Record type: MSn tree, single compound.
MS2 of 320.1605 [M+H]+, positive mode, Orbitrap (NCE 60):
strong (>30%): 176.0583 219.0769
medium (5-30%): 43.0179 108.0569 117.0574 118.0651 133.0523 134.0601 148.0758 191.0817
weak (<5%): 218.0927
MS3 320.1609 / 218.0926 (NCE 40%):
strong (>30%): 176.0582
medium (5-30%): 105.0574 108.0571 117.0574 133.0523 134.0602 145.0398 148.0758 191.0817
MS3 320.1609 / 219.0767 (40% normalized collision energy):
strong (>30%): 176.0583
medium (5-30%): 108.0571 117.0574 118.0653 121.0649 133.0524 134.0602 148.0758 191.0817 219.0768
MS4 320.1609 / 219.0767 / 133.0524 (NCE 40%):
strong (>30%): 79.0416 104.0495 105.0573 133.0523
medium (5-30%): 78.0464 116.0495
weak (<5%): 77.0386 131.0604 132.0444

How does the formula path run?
C16H22N3O4+, minus C5H10O2 gives C11H12N3O2+
C16H22N3O4+, minus C5H11NO gives C11H11N2O3+, minus C3H4NO2 gives C8H7NO+
MolecularFormula: C16H21N3O4
Propose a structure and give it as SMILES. COc1ccc(C(=O)NC2(C)CCOC2)cc1N1CCNC1=O
